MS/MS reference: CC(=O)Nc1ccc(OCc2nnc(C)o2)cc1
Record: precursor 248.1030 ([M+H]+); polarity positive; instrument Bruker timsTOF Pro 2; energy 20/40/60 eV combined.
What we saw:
"80.0497","18" / "98.0481","15" /
"108.0450","17" / "109.0529","100" /
"147.0559","49" / "151.0635","42" /
"230.0924","14" / "248.1033","19"
